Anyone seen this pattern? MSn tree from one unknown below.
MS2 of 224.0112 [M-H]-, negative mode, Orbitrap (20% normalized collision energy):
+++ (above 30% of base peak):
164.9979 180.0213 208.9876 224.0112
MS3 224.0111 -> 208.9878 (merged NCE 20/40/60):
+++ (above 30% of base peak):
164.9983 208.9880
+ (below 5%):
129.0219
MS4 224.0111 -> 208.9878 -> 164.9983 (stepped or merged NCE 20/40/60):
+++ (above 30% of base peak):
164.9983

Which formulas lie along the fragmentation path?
C10H7ClNO3- -(CH3)-> C9H4ClNO3- -(CO2)-> C8H4ClNO-
Question: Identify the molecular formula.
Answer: C10H8ClNO3
Question: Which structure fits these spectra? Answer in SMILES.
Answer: COc1cc2c(C(=O)O)c[nH]c2cc1Cl
